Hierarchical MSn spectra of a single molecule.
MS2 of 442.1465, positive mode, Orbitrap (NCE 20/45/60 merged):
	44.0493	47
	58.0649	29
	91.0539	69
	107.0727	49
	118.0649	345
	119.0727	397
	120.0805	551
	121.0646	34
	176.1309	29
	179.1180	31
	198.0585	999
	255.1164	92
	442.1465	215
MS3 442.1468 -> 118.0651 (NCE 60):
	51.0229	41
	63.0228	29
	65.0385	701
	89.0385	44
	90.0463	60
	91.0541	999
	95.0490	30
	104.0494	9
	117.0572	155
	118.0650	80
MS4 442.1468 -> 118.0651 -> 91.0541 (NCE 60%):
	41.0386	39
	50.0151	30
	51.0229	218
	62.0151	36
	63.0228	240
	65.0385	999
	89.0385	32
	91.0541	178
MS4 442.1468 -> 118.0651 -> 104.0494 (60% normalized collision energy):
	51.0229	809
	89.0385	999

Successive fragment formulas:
C19H28N3O5S2+ -(C11H20N2O5S2)-> C8H8N+ -(CHN)-> C7H7+
C19H28N3O5S2+ -(C11H20N2O5S2)-> C8H8N+ -(CH2)-> C7H6N+
Question: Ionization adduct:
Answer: [M+H]+
Question: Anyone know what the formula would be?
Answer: C19H27N3O5S2
Question: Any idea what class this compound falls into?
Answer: Benzene and substituted derivatives / Sulfanilides
Question: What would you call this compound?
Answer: Dofetilide
Question: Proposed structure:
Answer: CN(CCOc1ccc(NS(C)(=O)=O)cc1)CCc1ccc(NS(C)(=O)=O)cc1
